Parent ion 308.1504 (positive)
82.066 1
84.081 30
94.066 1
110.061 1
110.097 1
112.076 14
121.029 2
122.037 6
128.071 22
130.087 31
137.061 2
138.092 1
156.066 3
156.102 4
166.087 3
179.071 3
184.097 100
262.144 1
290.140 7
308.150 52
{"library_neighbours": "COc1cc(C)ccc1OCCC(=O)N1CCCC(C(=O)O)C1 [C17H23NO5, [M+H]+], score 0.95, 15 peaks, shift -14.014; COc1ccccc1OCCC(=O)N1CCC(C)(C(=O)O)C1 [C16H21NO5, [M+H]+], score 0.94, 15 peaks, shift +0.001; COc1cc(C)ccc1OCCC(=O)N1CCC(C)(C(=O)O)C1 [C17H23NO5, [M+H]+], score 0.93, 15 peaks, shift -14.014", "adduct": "[M+H]+", "candidate_formulas": "C14H26FNOS2 (-2.8 ppm), C12H17F4N5 (+3.6 ppm), C16H21NO5 (+3.7 ppm), C14H18FN5O2 (-4.3 ppm), C11H19F2N5O3 (-8.0 ppm); 24 CHNOPSFCl formulas within 10 ppm", "formula": "C16H21NO5", "groups": "carboxylic acid, amide, methoxy, benzene ring, piperidine", "smiles": "c1ccc(OCCC(=O)N2CCCC(C(=O)O)C2)c(OC)c1", "instrument": "Bruker timsTOF Pro 2", "collision_energy": "20/40/60 eV combined", "ccs": "169.8"}
